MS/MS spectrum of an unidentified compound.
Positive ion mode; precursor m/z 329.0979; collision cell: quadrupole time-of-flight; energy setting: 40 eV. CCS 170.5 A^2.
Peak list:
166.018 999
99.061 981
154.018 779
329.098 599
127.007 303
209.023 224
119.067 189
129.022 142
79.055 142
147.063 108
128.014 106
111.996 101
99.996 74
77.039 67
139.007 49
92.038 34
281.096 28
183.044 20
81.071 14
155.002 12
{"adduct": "[M+H]+", "formula": "C14H15ClF2N4O", "smiles": "O=C(NCc1nnc2ccc(Cl)cn12)C1(C(F)F)CCCC1"}
